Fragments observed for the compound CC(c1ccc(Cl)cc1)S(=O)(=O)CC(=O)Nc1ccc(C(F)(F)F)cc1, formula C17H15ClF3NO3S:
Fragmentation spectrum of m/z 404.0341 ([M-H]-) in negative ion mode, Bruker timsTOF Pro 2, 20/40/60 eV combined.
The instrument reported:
153.048:100 404.035:54 242.989:51 217.009:27 103.957:25 200.033:16 265.003:16 160.038:10 63.963:3
Ion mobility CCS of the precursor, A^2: 189.6
